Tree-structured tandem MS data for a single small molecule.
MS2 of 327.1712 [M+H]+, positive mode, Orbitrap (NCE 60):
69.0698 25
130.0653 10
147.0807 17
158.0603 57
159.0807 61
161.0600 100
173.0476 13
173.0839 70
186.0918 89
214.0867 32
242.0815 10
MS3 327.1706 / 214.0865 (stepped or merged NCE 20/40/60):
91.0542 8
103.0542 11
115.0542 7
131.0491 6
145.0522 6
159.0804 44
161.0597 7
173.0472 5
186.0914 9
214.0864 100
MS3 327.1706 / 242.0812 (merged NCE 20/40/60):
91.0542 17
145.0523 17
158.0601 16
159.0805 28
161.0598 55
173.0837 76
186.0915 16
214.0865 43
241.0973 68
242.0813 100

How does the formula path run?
C19H23N2O3+, minus C6H11NO gives C13H12NO2+
C19H23N2O3+, minus C5H11N gives C14H12NO3+
Which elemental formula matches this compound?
C19H22N2O3
What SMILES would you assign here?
CC1Cc2cc(-c3cc(CC(=O)NC4CCCC4)no3)ccc2O1
